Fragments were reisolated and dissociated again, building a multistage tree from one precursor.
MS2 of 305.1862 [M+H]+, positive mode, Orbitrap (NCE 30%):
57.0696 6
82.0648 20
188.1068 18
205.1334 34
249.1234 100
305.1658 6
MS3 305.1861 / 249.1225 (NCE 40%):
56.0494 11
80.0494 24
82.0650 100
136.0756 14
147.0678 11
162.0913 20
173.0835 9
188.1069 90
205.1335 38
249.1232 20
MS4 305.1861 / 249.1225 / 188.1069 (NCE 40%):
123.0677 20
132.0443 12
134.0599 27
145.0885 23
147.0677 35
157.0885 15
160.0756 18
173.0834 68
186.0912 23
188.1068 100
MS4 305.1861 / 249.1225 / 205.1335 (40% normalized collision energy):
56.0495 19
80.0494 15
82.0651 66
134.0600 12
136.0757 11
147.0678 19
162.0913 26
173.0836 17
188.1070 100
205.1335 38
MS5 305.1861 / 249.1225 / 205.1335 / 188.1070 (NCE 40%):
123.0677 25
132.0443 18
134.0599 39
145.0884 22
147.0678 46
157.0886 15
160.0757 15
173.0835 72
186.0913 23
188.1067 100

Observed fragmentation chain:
C17H25N2O3+, minus C4H8 gives C13H17N2O3+, minus CH3NO2 gives C12H14NO+
C17H25N2O3+, minus C4H8 gives C13H17N2O3+, minus CO2 gives C12H17N2O+, minus H3N gives C12H14NO+
- Based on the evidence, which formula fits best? C17H24N2O3
- What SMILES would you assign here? COc1cccc(N2CC3CC2CN3C(=O)OC(C)(C)C)c1
